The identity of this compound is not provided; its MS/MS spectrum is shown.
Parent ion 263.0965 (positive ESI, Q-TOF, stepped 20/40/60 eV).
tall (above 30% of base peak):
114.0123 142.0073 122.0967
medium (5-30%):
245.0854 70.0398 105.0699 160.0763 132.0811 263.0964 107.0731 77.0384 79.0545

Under [M+H]+, neutral M equals 263.0965 - 1.0073 = 262.0892 Da.
There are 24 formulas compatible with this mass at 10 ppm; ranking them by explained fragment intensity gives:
C12H14N4OS +1.5 ppm, 100%
C9H15FN4O2S -2.9 ppm, 91%
C6H13F3N4O4 +1.3 ppm, 88%
C7H17F2N2O4P -0.7 ppm, 83%
C9H12F2N4O3 +5.6 ppm, 73%
Highest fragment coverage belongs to C12H14N4OS, which deviates by +1.5 ppm and has RDBE 8.
My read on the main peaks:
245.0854 C12H13N4S+, loss of water (H2O)
160.0763 C10H10NO+, loss of C2H5N3S
142.0073 C4H4N3OS+, loss of C8H11N
132.0811 C9H10N+, loss of C3H5N3OS
122.0967 C8H12N+, loss of C4H3N3OS
114.0123 C3H4N3S+, loss of C9H11NO
107.0731 C7H9N+, loss of C5H6N3OS
105.0699 C8H9+, loss of C4H6N4OS
70.0398 C2H4N3+, loss of C10H11NOS
Parts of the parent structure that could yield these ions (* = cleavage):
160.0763 *CC(=O)Nc1cc(C)ccc1C
142.0073 *C(=O)CSc1nnc[nH]1
122.0967 *Nc1cc(C)ccc1C
114.0123 *CSc1nnc[nH]1
This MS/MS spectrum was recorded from Cc1ccc(C)c(NC(=O)CSc2nnc[nH]2)c1, which has the formula C12H14N4OS.
